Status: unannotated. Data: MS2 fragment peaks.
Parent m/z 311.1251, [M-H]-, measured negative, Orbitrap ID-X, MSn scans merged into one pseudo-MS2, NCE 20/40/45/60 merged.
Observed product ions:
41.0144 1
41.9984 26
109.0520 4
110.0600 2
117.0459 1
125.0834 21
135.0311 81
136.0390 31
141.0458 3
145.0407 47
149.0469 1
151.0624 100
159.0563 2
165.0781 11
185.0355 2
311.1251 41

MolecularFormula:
C15H16N6O2
Can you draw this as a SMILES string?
CC(C)c1nc(NC(=O)Cn2cnc3ccccc3c2=O)n[nH]1
Can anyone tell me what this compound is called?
N-(5-isopropyl-1H-1,2,4-triazol-3-yl)-2-(4-oxo-3(4H)-quinazolinyl)acetamide
